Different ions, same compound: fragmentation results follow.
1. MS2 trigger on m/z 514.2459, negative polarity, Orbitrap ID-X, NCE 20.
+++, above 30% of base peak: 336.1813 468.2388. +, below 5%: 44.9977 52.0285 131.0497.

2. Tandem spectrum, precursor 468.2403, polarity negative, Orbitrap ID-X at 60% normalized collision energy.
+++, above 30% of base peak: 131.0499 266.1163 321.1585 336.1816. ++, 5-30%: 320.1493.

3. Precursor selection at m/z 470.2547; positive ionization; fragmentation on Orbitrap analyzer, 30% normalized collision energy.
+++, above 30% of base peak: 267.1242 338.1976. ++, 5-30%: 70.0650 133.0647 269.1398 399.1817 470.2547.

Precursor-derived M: 469.2477 from 514.2459 as [M+HCOO]-, 469.2476 from 468.2403 as [M-H]-, 469.2474 from 470.2547 as [M+H]+.
1. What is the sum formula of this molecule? C28H31N5O2
2. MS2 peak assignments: from the [M+HCOO]- precursor, 468.2388 C28H30N5O2-, 336.1813 C19H22N5O-, 131.0497 C9H7O-
3. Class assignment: Pyrrolopyrimidines
4. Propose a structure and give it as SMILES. CC1(C)C(=O)N(C2CCc3c(O)cccc32)c2nc(Nc3cccc(CN4CCCC4)c3)ncc21
